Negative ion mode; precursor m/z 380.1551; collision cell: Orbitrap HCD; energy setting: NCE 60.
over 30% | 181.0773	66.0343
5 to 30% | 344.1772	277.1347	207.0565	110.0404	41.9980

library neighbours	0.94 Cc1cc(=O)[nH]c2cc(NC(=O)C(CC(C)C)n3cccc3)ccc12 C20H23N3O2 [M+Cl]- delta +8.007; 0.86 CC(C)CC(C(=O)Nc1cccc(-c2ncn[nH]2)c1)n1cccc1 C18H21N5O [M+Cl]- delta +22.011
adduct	[M+Cl]-
neutral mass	345.1853
formula	C19H24FN3O2
precursor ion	C19H24ClFN3O2-
fragments	344.1772 C19H23FN3O2-, 207.0565 C13H7N2O-, 66.0343 C4H4N-
neutral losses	ClH (hydrogen chloride) to 344.1772
diagnostic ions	41.9980 = cyanate
smiles	C(=O)(c1cc(NC(=O)C(CC(C)C)n2cccc2)ccc1F)N(C)C
name	2-fluoro-N,N-dimethyl-5-{[4-methyl-2-(1H-pyrrol-1-yl)pentanoyl]amino}benzamide
